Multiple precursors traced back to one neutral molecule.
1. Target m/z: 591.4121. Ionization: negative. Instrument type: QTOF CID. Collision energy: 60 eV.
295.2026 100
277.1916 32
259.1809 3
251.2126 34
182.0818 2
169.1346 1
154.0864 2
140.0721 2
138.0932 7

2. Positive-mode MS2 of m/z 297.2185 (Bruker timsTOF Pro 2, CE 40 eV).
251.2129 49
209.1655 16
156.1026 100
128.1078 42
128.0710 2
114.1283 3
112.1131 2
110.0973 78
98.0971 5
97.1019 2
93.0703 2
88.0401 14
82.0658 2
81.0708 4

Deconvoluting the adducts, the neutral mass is 296.2097 from 591.4121 as [2M-H]-, 296.2112 from 297.2185 as [M+H]+.
- Empirical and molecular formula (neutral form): C16H28N2O3
- Fragment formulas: from the [M+H]+ precursor, 251.2129 C15H27N2O+; 209.1655 C12H21N2O+; 156.1026 C8H14NO2+; 128.1078 C7H14NO+; 110.0973 C7H12N+
- Structure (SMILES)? CC1CCCC(C(=O)O)N1CC(=O)NCC1CCCCC1
- Chemical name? rac-(2R,6R)-1-{[(cyclohexylmethyl)carbamoyl]methyl}-6-methylpiperidine-2-carboxylic acid
